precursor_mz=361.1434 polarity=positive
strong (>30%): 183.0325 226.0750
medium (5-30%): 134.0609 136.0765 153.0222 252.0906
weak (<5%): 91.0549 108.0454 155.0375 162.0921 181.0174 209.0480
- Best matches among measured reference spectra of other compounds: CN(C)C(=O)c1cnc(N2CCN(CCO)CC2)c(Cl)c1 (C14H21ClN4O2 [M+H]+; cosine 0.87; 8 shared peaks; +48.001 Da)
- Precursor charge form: [M+H]+
- What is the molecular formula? C18H21ClN4O2
- Main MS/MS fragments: 226.0750 C10H13ClN3O+; 183.0325 C8H8ClN2O+; 153.0222 C7H6ClN2+; 136.0765 C8H10NO+; 134.0609 C8H8NO+
- Propose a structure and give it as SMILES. c1c(C(=O)N(C)C)cnc(N2CCN(c3ccc(O)cc3)CC2)c1Cl
- Which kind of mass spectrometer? Bruker timsTOF Pro 2
- Which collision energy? 40 eV
- CCS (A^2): 190.2
